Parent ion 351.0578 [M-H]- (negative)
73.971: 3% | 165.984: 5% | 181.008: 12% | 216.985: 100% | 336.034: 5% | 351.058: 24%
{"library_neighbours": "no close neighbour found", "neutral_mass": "352.0648", "formula": "C16H17ClN2O3S", "smiles": "COc1cccc(C2CC(N(C)C(=O)c3snc(O)c3Cl)C2)c1", "instrument": "Bruker timsTOF Pro 2", "collision_energy": "40 eV", "ccs": "176.4"}
